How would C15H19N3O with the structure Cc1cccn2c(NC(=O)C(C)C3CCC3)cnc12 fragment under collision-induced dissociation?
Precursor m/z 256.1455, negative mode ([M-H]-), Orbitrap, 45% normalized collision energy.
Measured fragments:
<228.1141, 100> = C13H14N3O-,<146.0722, 94> = C8H8N3-,<256.1454, 39> = C15H18N3O-,<172.0516, 16> = C9H6N3O-,<145.0647, 5> = C8H7N3-,<81.0344, 5> = C5H5O-
